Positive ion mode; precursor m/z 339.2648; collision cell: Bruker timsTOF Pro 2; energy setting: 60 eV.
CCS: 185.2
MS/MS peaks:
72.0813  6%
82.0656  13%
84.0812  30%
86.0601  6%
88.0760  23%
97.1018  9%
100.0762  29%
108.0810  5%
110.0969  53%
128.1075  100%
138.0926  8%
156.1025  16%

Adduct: [M+H]+
Precursor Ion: C19H35N2O3+
Formula: C19H34N2O3
Groups: amide, tertiary amine, piperidine, morpholine
Smiles: CC1CCCCC1OCCN1CCCC(C(=O)N2CCOCC2)C1
